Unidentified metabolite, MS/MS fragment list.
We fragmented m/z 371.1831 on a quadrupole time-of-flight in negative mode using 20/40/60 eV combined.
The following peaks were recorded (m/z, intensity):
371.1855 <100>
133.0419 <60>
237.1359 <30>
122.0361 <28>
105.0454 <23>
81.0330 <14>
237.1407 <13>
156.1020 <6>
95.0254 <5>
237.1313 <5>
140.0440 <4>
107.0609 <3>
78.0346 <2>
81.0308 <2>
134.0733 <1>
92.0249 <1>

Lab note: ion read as [M-H]-, so M = 371.1831 + 1.0073 = 372.1904 Da.
Candidate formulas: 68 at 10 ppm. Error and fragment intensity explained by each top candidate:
C18H24N6O3 -1.6 ppm, 98%
C15H25FN6O4 -4.7 ppm, 100%
C18H29FN2O3S +5.6 ppm, 100%
Coverage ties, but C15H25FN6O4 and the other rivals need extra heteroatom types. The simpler C18H24N6O3 is right (-1.6 ppm; RDBE 10).
Given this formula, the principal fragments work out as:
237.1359 C11H17N4O2-, loss of C7H6N2O
156.1020 C8H14NO2-, loss of C10H9N5O
133.0419 C7H5N2O-, loss of C11H18N4O2
122.0361 C5H4N3O-, loss of C13H19N3O2
105.0454 C6H5N2-, loss of C12H18N4O3
95.0254 C4H3N2O-, loss of C14H20N4O2
81.0330 C5H5O-, loss of C13H18N6O2
Structural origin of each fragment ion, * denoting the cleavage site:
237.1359 *Nc1cnn(CC(=O)N2CC(C)OC(C)C2)c1
156.1020 *CC(=O)N1CC(C)OC(C)C1
133.0419 *C(=O)NCc1cccnc1
105.0454 *NCc1cccnc1
Spectrum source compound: CC1CN(C(=O)Cn2cc(NC(=O)NCc3cccnc3)cn2)CC(C)O1, C18H24N6O3.
